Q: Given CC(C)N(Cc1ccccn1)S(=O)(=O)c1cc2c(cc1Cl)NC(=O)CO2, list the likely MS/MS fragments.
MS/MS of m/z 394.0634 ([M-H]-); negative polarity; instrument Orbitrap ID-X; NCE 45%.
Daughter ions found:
114.9832   64 / 119.0015   22 / 152.9991   28 / 180.9941   999 / 182.0017   25 / 196.9891   312
